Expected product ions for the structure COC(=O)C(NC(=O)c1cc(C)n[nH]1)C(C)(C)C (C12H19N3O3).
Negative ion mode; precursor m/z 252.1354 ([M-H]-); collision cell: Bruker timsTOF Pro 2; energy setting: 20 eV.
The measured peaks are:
220.1093   100
163.0393   33
192.1148   27
252.1354   23
176.1196   17
195.0653   10
155.0591   6
106.0414   5
135.0927   5
136.0517   3
135.0435   2
Ion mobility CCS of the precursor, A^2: 166.3
